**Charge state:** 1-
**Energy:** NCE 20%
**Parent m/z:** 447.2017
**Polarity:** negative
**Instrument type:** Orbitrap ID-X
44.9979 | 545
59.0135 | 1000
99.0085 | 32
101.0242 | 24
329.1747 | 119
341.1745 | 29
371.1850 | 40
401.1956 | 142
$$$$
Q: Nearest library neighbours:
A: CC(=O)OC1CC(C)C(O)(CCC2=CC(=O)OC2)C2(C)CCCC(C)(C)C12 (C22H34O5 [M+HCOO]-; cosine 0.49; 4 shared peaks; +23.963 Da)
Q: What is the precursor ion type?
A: [M+HCOO]-
Q: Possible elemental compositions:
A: C24H31FO2S (+1.5 ppm), C23H30O6 (-1.8 ppm), C21H30ClF3N2 (-3.6 ppm), C20H31FO7 (-4.7 ppm); 48 CHNOPSFCl formulas within 5 ppm
Q: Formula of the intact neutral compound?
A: C23H30O6
Q: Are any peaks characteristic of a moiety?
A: 59.0135 = acetate or sugar cross-ring ion
Q: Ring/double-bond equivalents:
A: 9
Q: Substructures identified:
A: ester, ketone, alcohol, steroid-type tetracycle
Q: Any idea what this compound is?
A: prednisolone acetate
Q: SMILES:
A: CC(=O)OCC(=O)C1(O)CCC2C3CCC4=CC(=O)C=CC4(C)C3C(O)CC21C
Q: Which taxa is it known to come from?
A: Rehmannia glutinosa
